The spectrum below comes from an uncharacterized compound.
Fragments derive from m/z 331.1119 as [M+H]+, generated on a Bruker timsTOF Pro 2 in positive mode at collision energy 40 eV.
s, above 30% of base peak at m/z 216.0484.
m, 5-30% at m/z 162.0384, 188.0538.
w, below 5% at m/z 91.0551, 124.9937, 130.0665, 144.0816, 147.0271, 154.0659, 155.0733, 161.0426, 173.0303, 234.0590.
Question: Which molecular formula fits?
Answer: C17H18N2O3S
Question: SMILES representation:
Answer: C1CN(C(=O)c2csc(CCc3ccccc3)n2)CC1C(=O)O
